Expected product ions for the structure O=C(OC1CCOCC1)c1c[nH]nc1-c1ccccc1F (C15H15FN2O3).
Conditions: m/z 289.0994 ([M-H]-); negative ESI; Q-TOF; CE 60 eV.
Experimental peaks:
65.9993 [0.23] 114.0356 [0.29] 132.0390 [0.18] 133.0449 [0.14] 141.0460 [0.54] [C9H5N2-] 159.0252 [0.06] 161.0522 [1.00] [C9H6FN2-] 185.0358 [0.06] [C10H5N2O2-]
